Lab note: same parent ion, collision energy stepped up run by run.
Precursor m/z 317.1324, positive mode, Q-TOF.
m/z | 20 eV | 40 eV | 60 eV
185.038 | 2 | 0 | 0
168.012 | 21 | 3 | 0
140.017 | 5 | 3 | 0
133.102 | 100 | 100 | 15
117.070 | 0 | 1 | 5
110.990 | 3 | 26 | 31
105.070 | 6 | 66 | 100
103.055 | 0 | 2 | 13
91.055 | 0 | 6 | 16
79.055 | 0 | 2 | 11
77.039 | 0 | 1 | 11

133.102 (C10H13+) dominates at low energy and 105.070 (C8H9+) at high energy.
1. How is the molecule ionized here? [M+H]+
2. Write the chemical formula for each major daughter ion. 168.012 C7H6NO2S+; 133.102 C10H13+; 110.990 C5H3OS+; 105.070 C8H9+; 103.055 C8H7+; 91.055 C7H7+; 79.055 C6H7+; 77.039 C6H5+
3. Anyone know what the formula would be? C17H20N2O2S
4. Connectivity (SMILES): CCc1ccc(C(C)NC(=O)CNC(=O)c2cccs2)cc1
5. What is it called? N-[1-(4-ethylphenyl)ethyl]-2-[(thiophen-2-yl)formamido]acetamide
